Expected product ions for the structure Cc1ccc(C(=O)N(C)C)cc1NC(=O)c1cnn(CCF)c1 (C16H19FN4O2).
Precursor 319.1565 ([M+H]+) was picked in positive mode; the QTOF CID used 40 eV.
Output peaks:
72.0451 34
95.0244 88
141.0464 999
159.0684 49
167.0613 23
185.0717 71
218.1101 24
246.1043 60
274.0995 310
